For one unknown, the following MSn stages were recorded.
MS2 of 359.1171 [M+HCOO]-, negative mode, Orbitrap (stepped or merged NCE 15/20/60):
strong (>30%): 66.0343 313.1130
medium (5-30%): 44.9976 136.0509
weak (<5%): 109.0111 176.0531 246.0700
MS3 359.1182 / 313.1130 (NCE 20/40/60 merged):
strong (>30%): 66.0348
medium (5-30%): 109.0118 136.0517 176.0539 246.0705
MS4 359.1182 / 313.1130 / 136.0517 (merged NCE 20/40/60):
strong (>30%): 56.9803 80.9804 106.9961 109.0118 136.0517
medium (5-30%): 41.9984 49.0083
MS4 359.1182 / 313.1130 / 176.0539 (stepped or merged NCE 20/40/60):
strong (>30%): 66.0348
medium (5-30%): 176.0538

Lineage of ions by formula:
C17H19N4O3S-, minus CH2O2 gives C16H17N4OS-, minus C10H11NS gives C6H6N3O-
C17H19N4O3S-, minus CH2O2 gives C16H17N4OS-, minus C6H7N3O gives C10H10NS-
FORMULA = C16H18N4OS
SMILES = Cc1n[nH]c(C)c1NC(=O)CC(c1ccsc1)n1cccc1
NAME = EiM08-39301
